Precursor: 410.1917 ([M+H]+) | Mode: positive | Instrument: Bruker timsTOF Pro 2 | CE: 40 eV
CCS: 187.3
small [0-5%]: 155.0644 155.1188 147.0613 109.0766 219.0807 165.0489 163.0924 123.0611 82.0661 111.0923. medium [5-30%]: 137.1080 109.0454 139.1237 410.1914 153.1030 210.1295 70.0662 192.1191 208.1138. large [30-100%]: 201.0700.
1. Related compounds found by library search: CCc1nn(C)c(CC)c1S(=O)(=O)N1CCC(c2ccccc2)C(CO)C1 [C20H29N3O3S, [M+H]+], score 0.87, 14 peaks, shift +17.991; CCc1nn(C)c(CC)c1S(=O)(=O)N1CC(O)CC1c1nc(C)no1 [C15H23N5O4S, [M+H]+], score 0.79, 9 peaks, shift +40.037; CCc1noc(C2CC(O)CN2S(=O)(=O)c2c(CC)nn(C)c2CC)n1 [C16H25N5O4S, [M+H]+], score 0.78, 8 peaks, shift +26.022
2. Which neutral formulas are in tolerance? C15H32ClN7S2 (-1.2 ppm), C20H28FN3O3S (+2.2 ppm), C14H27N5O9 (+8.7 ppm), C12H29F2N5O6S (+9.2 ppm); 104 CHNOPSFCl formulas within 10 ppm
3. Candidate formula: C20H28FN3O3S
4. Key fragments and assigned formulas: 210.1295 C12H17FNO+; 139.1237 C8H15N2+; 109.0454 C7H6F+
5. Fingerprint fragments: 109.0454 = fluorobenzyl; 70.0662 = pyrrolinium (proline/pyrrolidine immonium)
6. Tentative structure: CCc1nn(C)c(CC)c1S(=O)(=O)N1CCC(CO)(Cc2ccc(F)cc2)C1
